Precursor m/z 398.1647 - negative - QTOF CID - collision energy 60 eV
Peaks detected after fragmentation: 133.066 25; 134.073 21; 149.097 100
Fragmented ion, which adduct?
[M+HCOO]-
Which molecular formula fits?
C18H27NO4S
Structure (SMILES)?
c1(C(C)(C)C)cccc(OCCNC(=O)C2CCS(=O)(=O)CC2)c1
